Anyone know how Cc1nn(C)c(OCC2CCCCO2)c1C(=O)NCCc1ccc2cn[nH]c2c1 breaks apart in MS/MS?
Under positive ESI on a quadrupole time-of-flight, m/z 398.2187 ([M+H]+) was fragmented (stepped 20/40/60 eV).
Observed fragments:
strong (>30%): 237.1241 [C12H17N2O3+] 398.2191 [C21H28N5O3+] 113.0716 [C5H9N2O+] 211.1449 [C11H19N2O2+] 97.0654 [C6H9O+] 162.1033 [C9H12N3+] 145.0767 [C9H9N2+] 99.0811 [C6H11O+]
